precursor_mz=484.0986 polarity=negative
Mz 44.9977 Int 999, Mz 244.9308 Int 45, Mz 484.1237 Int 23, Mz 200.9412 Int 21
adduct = [M+HCOO]-
formula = C21H22BrN5O
smiles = NC(=O)C1CCN(c2nnc(-c3cccc(Br)c3)n2Cc2ccccc2)CC1
instrument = Orbitrap ID-X
collision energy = stepped or merged NCE 15/20/60
